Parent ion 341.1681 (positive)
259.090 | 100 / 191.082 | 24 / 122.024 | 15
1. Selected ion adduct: [M+H]+
2. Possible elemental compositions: C17H22F2N2O3 (+2.9 ppm), C15H19F3N6 (-4.4 ppm), C20H21FN2O2 (+6.2 ppm); 45 CHNOPSFCl formulas within 10 ppm
3. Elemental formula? C17H22F2N2O3
4. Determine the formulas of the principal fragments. 259.090 C11H13F2N2O3+, 191.082 C10H11N2O2+
5. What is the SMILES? O=C(c1ccnc(OC2CCCCC2)c1)N1CCC(OC(F)F)C1
6. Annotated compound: 2-(cyclohexyloxy)-4-[(3S)-3-(difluoromethoxy)pyrrolidine-1-carbonyl]pyridine
7. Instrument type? Bruker timsTOF Pro 2
8. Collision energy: 20 eV
9. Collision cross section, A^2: 184.1
